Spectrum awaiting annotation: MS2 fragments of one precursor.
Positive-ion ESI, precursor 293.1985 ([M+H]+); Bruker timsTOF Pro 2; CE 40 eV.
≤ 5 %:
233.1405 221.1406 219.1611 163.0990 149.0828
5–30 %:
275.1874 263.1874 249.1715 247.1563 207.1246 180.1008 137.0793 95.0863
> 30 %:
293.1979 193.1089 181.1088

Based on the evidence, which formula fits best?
C15H24N4O2
2D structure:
C1CC(CO)C(C)N(c2cc(N3CCOCC3)ncn2)C1
